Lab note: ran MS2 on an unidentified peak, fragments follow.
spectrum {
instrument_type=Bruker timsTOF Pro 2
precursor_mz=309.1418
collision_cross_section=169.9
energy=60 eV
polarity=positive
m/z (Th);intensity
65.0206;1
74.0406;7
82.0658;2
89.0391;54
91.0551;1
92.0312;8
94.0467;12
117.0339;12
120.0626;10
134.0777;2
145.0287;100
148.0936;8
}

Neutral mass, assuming [M+H]+: 309.1418 - 1.0073 = 308.1345 Da.
formula_candidates=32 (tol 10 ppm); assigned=C16H18F2N2O2; error=+2.9 ppm; rdbe=8
Diagnostic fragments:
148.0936 C7H12F2N+, loss of C9H7NO2
145.0287 C9H5O2+, loss of C7H14F2N2
120.0626 C5H8F2N+, loss of C11H11NO2
117.0339 C8H5O+, loss of C8H14F2N2O
94.0467 C3H6F2N+, loss of C13H13NO2
92.0312 C3H4F2N+, loss of C13H15NO2
89.0391 C7H5+, loss of C9H14F2N2O2
74.0406 C3H5FN+, loss of C13H14FNO2
Fragment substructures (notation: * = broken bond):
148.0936 *CC1CCCN1CC(F)F
145.0287 *C(=O)c1coc2ccccc12
120.0626 *CCCN(*)CC(F)F
117.0339 *c1coc2ccccc12
Taken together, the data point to O=C(NCC1CCCN1CC(F)F)c1coc2ccccc12 (C16H18F2N2O2).
